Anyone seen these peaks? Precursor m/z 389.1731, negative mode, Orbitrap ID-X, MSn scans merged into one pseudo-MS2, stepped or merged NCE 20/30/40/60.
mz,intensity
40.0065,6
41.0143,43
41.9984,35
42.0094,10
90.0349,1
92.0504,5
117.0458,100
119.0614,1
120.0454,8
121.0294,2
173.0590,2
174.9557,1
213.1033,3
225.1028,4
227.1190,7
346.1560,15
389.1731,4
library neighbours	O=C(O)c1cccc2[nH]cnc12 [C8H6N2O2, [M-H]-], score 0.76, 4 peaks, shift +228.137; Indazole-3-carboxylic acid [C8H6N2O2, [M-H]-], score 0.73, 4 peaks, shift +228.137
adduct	[M-H]-
neutral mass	390.1804
candidate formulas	C21H22N6O2 (-0.1 ppm), C14H28F2N2O8 (-2.6 ppm), C12H31ClN6O4S (-3.1 ppm), C17H30ClF3O4 (+4.9 ppm); 54 CHNOPSFCl formulas within 5 ppm
formula	C21H22N6O2
precursor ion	C21H21N6O2-
fragments	227.1190 C14H15N2O-; 225.1028 C14H13N2O-; 120.0454 C7H6NO-; 92.0504 C6H6N-; 41.9984 CNO-
groups	amide; benzene ring; piperidine
smiles	O=C(NCc1nnnn1-c1ccccc1)C1CCCCN1C(=O)c1ccccc1
